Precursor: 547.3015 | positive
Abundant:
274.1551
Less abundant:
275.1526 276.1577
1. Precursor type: [2M+H]+
2. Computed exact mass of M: 273.1477
3. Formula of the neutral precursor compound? C15H19N3O2
4. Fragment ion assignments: 274.1551 C15H20N3O2+
5. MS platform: Bruker timsTOF Pro 2
6. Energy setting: 20 eV
7. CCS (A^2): 218.2
